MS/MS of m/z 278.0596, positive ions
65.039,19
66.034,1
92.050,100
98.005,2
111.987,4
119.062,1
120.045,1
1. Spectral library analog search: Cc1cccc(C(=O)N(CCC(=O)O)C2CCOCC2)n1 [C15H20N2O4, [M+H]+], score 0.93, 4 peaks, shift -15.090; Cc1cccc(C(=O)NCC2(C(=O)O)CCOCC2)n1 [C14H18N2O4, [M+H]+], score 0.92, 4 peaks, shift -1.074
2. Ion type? [M+H]+
3. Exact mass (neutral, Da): 277.0521
4. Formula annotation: C12H11N3O3S
5. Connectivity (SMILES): C(=O)(NCc1nc(C(=O)O)cs1)c1cccc(C)n1
6. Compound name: 2-{[(6-methylpyridin-2-yl)formamido]methyl}-1,3-thiazole-4-carboxylic acid
7. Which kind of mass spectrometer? Bruker timsTOF Pro 2
8. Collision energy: 60 eV
9. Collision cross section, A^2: 156.6
